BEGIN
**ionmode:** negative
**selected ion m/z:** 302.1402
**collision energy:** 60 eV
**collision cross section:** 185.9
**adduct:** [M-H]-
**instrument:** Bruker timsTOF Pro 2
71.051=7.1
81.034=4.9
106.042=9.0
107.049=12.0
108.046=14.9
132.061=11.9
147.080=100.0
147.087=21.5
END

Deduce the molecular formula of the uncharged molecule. C17H21NO4
Which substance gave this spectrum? 1-(3,3-dimethyl-2,3-dihydro-1-benzofuran-7-carbonyl)piperidine-4-carboxylic acid
Give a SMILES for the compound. CC1(C)COc2c(C(=O)N3CCC(C(=O)O)CC3)cccc21
